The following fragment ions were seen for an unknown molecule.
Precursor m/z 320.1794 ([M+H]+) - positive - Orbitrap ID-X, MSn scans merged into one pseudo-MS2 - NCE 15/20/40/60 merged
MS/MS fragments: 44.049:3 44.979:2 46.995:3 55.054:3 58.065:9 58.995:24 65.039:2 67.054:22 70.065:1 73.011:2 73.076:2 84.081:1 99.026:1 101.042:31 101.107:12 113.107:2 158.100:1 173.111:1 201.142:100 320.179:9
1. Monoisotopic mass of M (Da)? 319.1718
2. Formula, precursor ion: C17H26N3OS+
3. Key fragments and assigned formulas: 201.142 C10H21N2S+; 101.107 C5H13N2+; 101.042 C5H9S+; 67.054 C5H7+; 58.995 C2H3S+; 58.065 C3H8N+; 55.054 C4H7+
4. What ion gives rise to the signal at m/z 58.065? C3H8N+
5. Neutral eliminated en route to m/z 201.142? C7H5NO
6. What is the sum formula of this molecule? C17H25N3OS
7. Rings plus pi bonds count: 7
8. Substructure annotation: tertiary amine; urea; thioether; benzene ring
9. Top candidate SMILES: O=C(Nc1ccccc1)N1CCCN(C2CCSCC2)CC1
10. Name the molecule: N-phenyl-4-(thian-4-yl)-1,4-diazepane-1-carboxamide
